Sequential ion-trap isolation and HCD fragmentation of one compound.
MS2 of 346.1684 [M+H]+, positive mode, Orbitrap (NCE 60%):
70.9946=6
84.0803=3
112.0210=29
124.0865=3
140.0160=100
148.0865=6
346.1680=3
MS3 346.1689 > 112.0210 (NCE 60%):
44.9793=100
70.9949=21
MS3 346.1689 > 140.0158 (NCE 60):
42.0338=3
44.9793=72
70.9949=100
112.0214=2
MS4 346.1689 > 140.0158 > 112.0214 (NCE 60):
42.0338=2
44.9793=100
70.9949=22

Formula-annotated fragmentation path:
C17H24N5OS+ -(C12H18N4O)-> C5H6NS+
C17H24N5OS+ -(C11H18N4)-> C6H6NOS+ -(CO)-> C5H6NS+
- So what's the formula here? C17H23N5OS
- Annotated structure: Cc1cnc(N(C)C2CCCN(C(=O)c3sc(C)nc3C)C2)nc1
